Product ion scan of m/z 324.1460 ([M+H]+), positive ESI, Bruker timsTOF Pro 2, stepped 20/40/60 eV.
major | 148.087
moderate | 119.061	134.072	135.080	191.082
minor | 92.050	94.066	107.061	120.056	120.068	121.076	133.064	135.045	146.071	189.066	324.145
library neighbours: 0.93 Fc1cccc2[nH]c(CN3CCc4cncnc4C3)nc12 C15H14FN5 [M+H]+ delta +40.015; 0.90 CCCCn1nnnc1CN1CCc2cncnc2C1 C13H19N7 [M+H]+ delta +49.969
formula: C17H17N5O2
smiles: COc1ccc(-c2nnc(CN3CCc4cncnc4C3)o2)cc1
